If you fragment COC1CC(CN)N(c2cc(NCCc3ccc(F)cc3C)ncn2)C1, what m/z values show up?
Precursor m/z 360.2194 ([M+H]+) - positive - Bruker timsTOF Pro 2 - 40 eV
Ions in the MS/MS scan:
Dominant: [343.1932]
Intermediate: [137.0766, 191.1062, 220.1325, 271.1362, 287.1309, 311.1677]
Minor: [135.0668, 149.0829, 207.1253, 302.1546]
CCS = 180.3
